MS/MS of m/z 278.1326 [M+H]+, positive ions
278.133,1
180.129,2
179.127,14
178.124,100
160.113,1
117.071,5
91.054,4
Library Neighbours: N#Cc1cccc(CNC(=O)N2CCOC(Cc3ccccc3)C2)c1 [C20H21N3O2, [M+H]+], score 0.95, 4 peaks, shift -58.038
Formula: C14H19N3OS
Diagnostic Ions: 91.054 = benzyl/tropylium
Groups: alcohol; tertiary amine; benzene ring
Smiles: Cc1nnc(CN(C)C(CO)Cc2ccccc2)s1
Name: 2-{methyl[(5-methyl-1,3,4-thiadiazol-2-yl)methyl]amino}-3-phenylpropan-1-ol
Instrument: Bruker timsTOF Pro 2
Collision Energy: 20 eV
Ccs: 161.4
